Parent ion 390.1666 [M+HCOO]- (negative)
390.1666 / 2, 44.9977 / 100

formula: C18H23N3O4
smiles: CC(=O)NCC1CN(C(=O)c2ccc3c(c2)CCC(=O)N3C)CCO1
instrument: Orbitrap ID-X
collision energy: stepped or merged NCE 15/20/60
